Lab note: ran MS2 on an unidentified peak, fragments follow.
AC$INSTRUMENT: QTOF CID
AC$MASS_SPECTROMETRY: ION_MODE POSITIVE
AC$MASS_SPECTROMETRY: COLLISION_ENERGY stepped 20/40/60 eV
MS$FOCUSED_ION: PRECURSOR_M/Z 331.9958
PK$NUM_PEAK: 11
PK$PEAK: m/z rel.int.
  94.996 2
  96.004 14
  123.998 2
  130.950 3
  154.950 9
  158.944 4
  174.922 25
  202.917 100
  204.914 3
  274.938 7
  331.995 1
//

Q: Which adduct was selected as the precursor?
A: [M+H]+
Q: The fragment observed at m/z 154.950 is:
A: C6H4Br+
Q: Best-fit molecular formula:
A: C12H14BrNO3S
Q: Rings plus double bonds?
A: 6
Q: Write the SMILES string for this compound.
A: O=C(CCS(=O)(=O)c1cccc(Br)c1)NC1CC1
